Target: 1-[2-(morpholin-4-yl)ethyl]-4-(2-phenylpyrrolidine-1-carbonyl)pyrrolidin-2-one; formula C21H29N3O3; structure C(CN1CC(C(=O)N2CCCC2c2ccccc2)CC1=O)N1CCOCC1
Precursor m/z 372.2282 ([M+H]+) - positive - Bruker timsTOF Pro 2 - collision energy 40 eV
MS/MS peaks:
285.1606 ... 100 = C17H21N2O2+
110.0605 ... 34 = C6H8NO+
372.2282 ... 11 = C21H30N3O3+
131.0862 ... 6 = C10H11+
160.1130 ... 4 = C11H14N+
114.0917 ... 4 = C6H12NO+
256.1338 ... 2 = C16H18NO2+
